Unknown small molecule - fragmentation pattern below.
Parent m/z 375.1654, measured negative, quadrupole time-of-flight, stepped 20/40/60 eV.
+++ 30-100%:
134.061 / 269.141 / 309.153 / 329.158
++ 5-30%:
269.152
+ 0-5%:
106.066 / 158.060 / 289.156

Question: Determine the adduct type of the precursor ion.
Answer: [M+HCOO]-
Question: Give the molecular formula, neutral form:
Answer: C15H21F3N4O
Question: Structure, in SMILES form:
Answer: O=C(NCCc1nnc2n1CCC2)C1CCCCC1C(F)(F)F
